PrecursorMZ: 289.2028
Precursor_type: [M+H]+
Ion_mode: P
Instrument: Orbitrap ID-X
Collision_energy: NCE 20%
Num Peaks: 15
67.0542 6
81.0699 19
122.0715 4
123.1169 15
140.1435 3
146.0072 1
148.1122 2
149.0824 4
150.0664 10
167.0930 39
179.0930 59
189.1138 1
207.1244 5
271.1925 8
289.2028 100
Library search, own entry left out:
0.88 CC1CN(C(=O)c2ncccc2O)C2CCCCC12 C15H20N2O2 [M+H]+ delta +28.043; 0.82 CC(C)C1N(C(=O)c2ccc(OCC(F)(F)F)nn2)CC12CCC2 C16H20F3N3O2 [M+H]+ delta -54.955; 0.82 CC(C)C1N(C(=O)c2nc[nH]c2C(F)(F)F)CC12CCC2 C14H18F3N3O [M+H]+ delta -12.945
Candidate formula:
C16H24N4O
NEUTRAL_LOSSES:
H2O (water) to 271.1925
Proposed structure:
O=C(NC1CC1C1CCCCC1)C1CCCn2ncnc21
